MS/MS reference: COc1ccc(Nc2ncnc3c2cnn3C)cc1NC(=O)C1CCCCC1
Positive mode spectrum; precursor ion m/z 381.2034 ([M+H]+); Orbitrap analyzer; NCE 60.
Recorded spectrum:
TALL: [55.054 [C4H7+] 83.085 [C6H11+]]
MEDIUM: [255.099 [C12H11N6O+] 256.107 271.131 [C13H15N6O+]]
SHORT: [227.104 [C11H11N6+]]
